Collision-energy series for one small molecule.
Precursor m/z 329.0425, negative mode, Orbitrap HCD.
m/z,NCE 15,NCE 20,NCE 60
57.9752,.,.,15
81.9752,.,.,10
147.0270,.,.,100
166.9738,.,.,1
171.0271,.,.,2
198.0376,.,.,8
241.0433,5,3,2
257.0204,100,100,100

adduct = [M-H]-
formula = C16H14N2O2S2
name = TTP 22
smiles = c1sc2ncnc(SCCC(=O)O)c2c1-c1ccc(C)cc1
